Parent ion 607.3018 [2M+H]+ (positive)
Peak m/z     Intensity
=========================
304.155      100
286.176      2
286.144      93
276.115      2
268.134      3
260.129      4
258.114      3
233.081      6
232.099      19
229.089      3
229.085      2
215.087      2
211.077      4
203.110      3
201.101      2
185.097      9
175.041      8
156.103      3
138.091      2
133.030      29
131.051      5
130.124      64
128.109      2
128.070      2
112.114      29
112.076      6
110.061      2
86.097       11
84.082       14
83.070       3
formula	C17H21NO4
groups	lactone; amide; benzene ring
smiles	CC1(C)CN(C(=O)CC2OC(=O)c3ccccc32)CCCO1
instrument	Bruker timsTOF Pro 2
collision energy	60 eV
ccs	240.3
